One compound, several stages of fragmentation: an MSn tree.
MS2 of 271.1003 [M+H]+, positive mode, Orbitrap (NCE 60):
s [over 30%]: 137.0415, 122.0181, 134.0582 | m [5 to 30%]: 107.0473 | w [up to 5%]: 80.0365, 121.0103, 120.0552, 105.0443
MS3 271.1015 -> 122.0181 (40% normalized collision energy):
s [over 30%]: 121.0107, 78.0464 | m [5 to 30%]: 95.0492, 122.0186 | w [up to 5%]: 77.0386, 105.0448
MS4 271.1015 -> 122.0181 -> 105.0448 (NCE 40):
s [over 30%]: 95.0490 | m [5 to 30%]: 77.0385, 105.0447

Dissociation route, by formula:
C14H15N4S+ -(C7H9N4)-> C7H6S+
Which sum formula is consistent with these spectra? C14H14N4S
Proposed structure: CSc1ccc(CNc2cnc3[nH]ncc3c2)cc1
